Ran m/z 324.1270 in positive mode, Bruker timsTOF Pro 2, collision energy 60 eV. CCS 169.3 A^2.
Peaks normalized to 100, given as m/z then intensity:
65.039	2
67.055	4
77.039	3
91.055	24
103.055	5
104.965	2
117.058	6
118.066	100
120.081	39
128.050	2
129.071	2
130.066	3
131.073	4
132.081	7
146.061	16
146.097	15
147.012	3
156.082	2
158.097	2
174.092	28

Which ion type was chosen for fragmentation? [M+H]+. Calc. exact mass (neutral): 323.1191. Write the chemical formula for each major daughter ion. 174.092 C11H12NO+; 120.081 C8H10N+; 118.066 C8H8N+. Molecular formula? C16H21NO4S. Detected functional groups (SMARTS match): amide; sulfone; benzene ring. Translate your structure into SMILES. CC(C(=O)N1CCc2ccccc21)S(=O)(=O)CC1CCCO1.
